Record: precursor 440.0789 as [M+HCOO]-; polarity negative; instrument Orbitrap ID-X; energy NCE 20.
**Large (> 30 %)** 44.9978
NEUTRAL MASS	395.0803
FORMULA	C18H19Cl2N3O3
SMILES	CCc1nnc(C2CC(O)CN2C(=O)C2CC2c2ccc(Cl)cc2Cl)o1
